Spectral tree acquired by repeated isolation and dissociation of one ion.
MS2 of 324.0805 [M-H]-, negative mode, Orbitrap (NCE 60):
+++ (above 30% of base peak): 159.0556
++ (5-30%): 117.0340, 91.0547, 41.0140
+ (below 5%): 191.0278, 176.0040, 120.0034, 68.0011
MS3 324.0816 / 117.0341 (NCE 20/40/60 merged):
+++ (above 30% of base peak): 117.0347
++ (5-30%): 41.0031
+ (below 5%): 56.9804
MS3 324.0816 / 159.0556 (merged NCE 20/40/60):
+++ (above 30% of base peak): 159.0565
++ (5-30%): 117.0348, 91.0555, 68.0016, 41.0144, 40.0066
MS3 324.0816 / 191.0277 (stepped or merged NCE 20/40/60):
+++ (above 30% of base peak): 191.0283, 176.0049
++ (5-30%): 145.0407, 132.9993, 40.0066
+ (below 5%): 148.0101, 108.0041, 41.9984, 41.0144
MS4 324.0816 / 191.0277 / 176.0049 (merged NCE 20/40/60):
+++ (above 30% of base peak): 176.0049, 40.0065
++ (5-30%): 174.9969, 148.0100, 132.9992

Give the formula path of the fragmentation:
C17H14N3O2S-, minus C9H9N3OS gives C8H5O-
C17H14N3O2S-, minus C8H7NO gives C9H7N2OS-, minus CH3 gives C8H4N2OS-
Formula	C17H15N3O2S
Smiles	CSc1ccccc1-c1nnc(NC(=O)Cc2ccccc2)o1
